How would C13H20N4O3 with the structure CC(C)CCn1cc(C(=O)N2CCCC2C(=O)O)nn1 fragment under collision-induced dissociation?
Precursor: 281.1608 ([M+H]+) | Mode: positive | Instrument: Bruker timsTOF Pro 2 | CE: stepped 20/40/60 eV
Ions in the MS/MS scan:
70.0662,18(C4H8N+) 140.1075,48 156.1023,70
166.0982,42(C8H12N3O+) 179.1548,15 235.1557,100(C12H19N4O+)
253.1555,17 281.1617,20(C13H21N4O3+)
